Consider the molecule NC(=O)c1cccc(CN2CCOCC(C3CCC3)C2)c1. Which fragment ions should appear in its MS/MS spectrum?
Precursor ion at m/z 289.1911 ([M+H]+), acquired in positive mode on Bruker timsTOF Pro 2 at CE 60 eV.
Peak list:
| m/z | rel. int. | ion |
|---|---|---|
| 77.040 | 421 | C6H5+ |
| 79.055 | 443 | C6H7+ |
| 80.050 | 53 | C5H6N+ |
| 89.040 | 61 | C7H5+ |
| 91.055 | 87 | C7H7+ |
| 92.050 | 94 | C6H6N+ |
| 104.050 | 67 | C7H6N+ |
| 105.058 | 46 | C7H7N+ |
| 106.066 | 999 | C7H8N+ |
| 107.050 | 49 | C7H7O+ |
| 116.050 | 132 | C8H6N+ |
| 117.058 | 32 | C8H7N+ |
| 134.061 | 732 | C8H8NO+ |
